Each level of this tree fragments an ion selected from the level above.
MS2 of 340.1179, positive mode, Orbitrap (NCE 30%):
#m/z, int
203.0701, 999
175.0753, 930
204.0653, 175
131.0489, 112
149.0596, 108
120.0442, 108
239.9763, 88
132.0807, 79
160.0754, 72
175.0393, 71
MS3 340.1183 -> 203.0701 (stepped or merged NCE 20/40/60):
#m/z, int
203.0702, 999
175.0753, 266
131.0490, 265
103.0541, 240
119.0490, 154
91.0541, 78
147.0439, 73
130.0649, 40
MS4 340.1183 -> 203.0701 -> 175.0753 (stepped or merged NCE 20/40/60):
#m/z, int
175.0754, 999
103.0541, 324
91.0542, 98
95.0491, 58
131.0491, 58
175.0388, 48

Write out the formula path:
C19H18NO5+ -(C7H7NO2)-> C12H11O3+ -(CO)-> C11H11O2+
adduct: [M+H]+
formula: C19H17NO5
smiles: O=C(O)c1ccc(NC(=O)C2CC2c2ccc3c(c2)OCCO3)cc1
